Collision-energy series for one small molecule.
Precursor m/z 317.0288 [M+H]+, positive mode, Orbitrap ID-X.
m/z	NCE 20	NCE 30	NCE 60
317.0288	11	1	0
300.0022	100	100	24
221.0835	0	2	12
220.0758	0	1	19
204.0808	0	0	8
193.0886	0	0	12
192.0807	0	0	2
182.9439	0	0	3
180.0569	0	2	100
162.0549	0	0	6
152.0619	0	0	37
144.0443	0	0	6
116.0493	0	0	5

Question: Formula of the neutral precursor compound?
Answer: C15H13BrN2O
Question: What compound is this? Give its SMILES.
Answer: CC1(c2ccc(Br)cc2)NC(=O)c2ccccc2N1
Question: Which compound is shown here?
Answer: 2-(4-bromophenyl)-2-methyl-2,3-dihydro-4(1H)-quinazolinone
